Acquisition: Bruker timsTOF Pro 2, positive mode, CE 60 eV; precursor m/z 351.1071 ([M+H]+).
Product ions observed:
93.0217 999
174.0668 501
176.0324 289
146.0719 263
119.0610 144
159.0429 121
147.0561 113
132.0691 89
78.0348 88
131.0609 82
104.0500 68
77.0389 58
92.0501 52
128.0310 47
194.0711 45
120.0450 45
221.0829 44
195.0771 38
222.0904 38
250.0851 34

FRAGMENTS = 176.0324 C7H5F3NO+; 131.0609 C8H7N2+; 128.0310 C6H4F2N+; 77.0389 C6H5+
DIAGNOSTIC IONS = 77.0389 = phenyl
FORMULA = C16H13F3N4O2
RDBE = 11
GROUPS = amide, benzene ring, pyridine, pyrazole, trifluoromethyl
SMILES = Cc1cc2cn[nH]c2cc1NC(=O)c1cccc(OCC(F)(F)F)n1
NAME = N-(5-methyl-1H-indazol-6-yl)-6-(2,2,2-trifluoroethoxy)pyridine-2-carboxamide
